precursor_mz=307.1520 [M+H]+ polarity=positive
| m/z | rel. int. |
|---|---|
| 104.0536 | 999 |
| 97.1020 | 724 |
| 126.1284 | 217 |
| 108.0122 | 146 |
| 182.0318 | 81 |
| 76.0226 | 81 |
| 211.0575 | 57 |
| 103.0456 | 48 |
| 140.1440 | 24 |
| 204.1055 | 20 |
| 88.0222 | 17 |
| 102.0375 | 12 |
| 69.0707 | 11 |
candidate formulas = C10H19FN6O4 (-1.5 ppm), C13H23F5S (+2.2 ppm), C13H26N2O2S2 (+3.8 ppm), C15H27ClO2S (+8.8 ppm), C8H16F2N10O (-9.6 ppm); 30 CHNOPSFCl formulas within 10 ppm
formula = C13H26N2O2S2
fragments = 182.0318 C5H12NO2S2+, 126.1284 C8H16N+, 108.0122 C2H6NO2S+, 104.0536 C4H10NS+, 97.1020 C7H13+
smiles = CC1(C)CCCC1NCCS(=O)(=O)N1CCSCC1
name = 2,2-dimethyl-N-[2-(thiomorpholine-4-sulfonyl)ethyl]cyclopentan-1-amine
instrument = Bruker timsTOF Pro 2
collision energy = 40 eV
ccs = 174.1
